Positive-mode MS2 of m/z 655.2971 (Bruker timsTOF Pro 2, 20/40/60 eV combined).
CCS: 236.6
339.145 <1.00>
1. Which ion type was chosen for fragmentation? [2M+Na]+
2. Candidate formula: C16H20N4O3
3. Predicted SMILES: CN(C)C(=O)C1CCCN1C(=O)Cn1c(=O)[nH]c2ccccc21
